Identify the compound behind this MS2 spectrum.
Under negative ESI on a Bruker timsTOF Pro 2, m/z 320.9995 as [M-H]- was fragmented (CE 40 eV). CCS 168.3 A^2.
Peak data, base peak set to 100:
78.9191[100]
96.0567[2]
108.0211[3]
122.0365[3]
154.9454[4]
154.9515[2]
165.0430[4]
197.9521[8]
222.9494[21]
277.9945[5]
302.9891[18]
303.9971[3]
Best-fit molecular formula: C12H11BrN4O2
Structure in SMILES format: Cn1cc(C(N)=O)c(NC(=O)c2ccc(Br)cc2)n1
